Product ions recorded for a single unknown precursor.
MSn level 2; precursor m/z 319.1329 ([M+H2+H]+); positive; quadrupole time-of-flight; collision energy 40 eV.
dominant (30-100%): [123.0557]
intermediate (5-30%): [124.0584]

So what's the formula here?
C16H17ClN4O
Please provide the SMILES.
Cc1nn(C)cc1C(=O)NCCc1c[nH]c2ccc(Cl)cc12
